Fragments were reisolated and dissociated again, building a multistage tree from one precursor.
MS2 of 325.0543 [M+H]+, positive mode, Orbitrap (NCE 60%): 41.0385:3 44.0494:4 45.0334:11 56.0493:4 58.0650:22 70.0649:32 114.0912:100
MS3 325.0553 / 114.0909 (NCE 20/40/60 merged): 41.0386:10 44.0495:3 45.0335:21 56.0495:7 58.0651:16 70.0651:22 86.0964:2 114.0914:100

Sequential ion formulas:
C14H18BrN2O2+, minus C8H6BrNO gives C6H12NO+
{"formula": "C14H17BrN2O2", "smiles": "OCCN(CCc1nc2cc(Br)ccc2o1)C1CC1"}
